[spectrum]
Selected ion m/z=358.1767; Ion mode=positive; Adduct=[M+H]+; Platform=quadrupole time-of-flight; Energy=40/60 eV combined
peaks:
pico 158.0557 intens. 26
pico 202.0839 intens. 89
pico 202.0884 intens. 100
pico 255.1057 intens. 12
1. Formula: C19H23N3O4
2. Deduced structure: COc1ccc2ccn(C(C)C(=O)N3CCN(C(C)=O)CC3)c(=O)c2c1
3. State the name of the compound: 2-[1-(4-acetylpiperazin-1-yl)-1-oxopropan-2-yl]-7-methoxy-1,2-dihydroisoquinolin-1-one
